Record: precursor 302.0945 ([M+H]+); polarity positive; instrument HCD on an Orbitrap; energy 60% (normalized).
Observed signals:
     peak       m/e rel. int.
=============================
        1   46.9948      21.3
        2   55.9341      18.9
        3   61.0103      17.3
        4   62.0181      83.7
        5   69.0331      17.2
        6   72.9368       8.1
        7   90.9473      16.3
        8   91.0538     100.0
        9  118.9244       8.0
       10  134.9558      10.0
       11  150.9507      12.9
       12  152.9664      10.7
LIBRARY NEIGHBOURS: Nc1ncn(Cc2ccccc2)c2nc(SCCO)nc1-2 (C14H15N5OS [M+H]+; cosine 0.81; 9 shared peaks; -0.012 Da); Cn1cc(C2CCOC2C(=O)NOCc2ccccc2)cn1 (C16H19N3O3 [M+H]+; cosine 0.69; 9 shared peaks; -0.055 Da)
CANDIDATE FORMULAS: C17H16ClNO2 (+0.9 ppm), C16H16NO3P (+1.5 ppm), C14H17ClFNO3 (-2.9 ppm), C8H20N3O5PS (+3.6 ppm); 20 CHNOPSFCl formulas within 5 ppm
FORMULA: C17H16ClNO2
PRECURSOR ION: C17H17ClNO2+
